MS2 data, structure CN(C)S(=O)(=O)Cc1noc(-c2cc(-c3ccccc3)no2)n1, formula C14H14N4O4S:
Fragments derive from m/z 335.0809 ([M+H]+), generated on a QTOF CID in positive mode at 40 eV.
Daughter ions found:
[77.039, 23](C6H5+)  [83.061, 14]  [89.039, 2]  [98.072, 9]  [99.056, 5]  [100.088, 5]  [104.050, 3]  [116.050, 25](C8H6N+)  [126.067, 4]  [130.066, 3]  [144.045, 100](C9H6NO+)  [200.082, 2](C11H10N3O+)
Ion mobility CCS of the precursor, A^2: 178.7
